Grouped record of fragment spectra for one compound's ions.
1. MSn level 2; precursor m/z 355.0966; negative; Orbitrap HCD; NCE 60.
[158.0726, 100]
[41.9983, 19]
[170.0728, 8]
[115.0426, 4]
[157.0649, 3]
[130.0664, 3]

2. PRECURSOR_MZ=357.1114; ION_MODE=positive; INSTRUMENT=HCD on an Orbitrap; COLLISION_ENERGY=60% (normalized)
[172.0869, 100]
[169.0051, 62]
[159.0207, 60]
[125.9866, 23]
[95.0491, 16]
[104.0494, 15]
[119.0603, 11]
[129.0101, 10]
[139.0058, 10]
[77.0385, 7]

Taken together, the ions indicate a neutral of 356.1039 from 355.0966 as [M-H]-, 356.1041 from 357.1114 as [M+H]+.
Formula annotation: C18H17ClN4O2
What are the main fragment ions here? from the [M+H]+ precursor, 172.0869 C10H10N3+, 169.0051 C8H6ClO2+, 129.0101 C6H6ClO+, 125.9866 C6H3ClO+, 104.0494 C7H6N+
Top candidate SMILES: n1[nH]c(CCNC(=O)c2cc(Cl)cc(OC)c2)nc1-c1ccccc1
